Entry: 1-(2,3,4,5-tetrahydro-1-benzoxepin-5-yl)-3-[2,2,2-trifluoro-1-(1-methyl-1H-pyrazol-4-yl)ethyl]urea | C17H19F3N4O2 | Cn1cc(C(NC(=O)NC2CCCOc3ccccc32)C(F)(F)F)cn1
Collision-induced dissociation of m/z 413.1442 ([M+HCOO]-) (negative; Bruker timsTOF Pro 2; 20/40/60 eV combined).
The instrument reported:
64.007 2
79.031 11
93.035 16
106.042 22
116.019 5
118.041 5
131.043 13
138.047 25
158.053 14
188.072 22
347.133 66
367.139 100
